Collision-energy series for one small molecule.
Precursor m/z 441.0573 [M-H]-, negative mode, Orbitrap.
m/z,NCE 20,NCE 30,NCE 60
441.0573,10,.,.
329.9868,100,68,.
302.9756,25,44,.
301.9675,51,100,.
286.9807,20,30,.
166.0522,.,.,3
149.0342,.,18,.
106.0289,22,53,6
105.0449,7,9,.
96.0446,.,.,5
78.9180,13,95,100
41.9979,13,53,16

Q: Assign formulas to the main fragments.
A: 329.9868 C14H9BrN3O2-; 149.0342 C7H5N2O2-; 106.0289 C6H4NO-; 41.9979 CNO-
Q: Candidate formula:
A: C20H19BrN4O3
Q: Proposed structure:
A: O=C(Cn1cc(-c2nc(-c3cccc(Br)c3)no2)ccc1=O)NC1CCCC1
